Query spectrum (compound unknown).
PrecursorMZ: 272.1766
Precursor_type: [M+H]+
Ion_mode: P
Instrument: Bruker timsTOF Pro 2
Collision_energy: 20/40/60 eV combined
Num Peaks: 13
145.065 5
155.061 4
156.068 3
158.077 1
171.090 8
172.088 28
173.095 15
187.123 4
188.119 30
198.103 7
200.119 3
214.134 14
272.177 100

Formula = C16H21N3O
Smiles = n1cnc(NC2CC(CO)C2)c2cc(C(C)C)ccc12
